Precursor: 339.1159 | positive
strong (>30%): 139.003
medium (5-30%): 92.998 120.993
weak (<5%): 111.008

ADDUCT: [M+H]+
CANDIDATE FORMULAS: C16H22ClF3S (+1.0 ppm), C16H16F2N2O4 (+2.4 ppm), C16H17ClF2N4 (-7.0 ppm); 82 CHNOPSFCl formulas within 10 ppm
FORMULA: C16H16F2N2O4
SMILES: CN(C)C(CNC(=O)c1cc(C(=O)O)co1)c1c(F)cccc1F
NAME: 5-{[2-(2,6-difluorophenyl)-2-(dimethylamino)ethyl]carbamoyl}furan-3-carboxylic acid
INSTRUMENT: Bruker timsTOF Pro 2
COLLISION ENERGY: 40 eV
CCS: 176.3
